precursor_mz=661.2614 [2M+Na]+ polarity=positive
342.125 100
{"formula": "C16H21N3O2S", "precursor_ion": "C32H42N6NaO4S2+", "instrument": "Bruker timsTOF Pro 2", "collision_energy": "60 eV", "ccs": "265.8"}
